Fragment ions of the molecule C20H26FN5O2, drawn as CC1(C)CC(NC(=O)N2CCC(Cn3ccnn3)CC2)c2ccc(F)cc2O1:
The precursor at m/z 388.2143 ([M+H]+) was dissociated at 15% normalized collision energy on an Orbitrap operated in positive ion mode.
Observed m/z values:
peak_mz	abundance	label
141.102	9	C7H13N2O+
179.087	100	C11H12FO+
193.109	8	C9H13N4O+
210.135	67	C9H16N5O+
